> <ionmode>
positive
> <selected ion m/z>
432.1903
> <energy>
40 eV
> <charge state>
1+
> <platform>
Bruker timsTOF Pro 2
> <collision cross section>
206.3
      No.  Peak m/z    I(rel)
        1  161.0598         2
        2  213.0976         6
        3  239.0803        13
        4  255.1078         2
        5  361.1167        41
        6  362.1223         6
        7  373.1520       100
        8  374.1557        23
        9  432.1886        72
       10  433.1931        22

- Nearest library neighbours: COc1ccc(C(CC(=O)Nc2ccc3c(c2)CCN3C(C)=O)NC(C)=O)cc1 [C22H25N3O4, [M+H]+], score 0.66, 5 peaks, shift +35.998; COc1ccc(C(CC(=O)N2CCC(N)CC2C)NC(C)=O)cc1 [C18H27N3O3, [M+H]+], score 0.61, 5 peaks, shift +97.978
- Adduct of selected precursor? [M+Na]+
- Neutral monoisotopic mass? 409.2002
- Which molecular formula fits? C23H27N3O4
- Major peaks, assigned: 373.1520 C21H22N2NaO3+; 361.1167 C19H18N2NaO4+; 239.0803 C12H12N2NaO2+
- What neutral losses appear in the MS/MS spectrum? C4H9N (pyrrolidine) to 361.1167
- Proposed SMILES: N(C(=O)CC(NC(C)=O)c1ccc(OC)cc1)c1ccccc1C(=O)N1CCCC1
